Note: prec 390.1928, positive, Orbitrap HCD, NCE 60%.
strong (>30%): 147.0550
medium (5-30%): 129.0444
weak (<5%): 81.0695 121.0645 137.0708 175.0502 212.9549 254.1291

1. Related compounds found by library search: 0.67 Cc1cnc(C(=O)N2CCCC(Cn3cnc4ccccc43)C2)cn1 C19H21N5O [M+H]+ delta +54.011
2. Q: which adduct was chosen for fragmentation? [M+H]+
3. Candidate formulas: C22H23N5O2 (+0.9 ppm), C16H33F2NO3S2 (-3.8 ppm), C21H27NO6 (+4.3 ppm), C14H27F4N5OS (-4.4 ppm); 40 CHNOPSFCl formulas within 5 ppm
4. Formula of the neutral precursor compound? C22H23N5O2
5. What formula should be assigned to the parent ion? C22H24N5O2+
6. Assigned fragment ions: 254.1291 C15H16N3O+; 147.0550 C8H7N2O+; 129.0444 C8H5N2+
7. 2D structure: O=C(c1cnc2ccccc2n1)N1CCC(COc2ccc(C3CC3)nn2)CC1
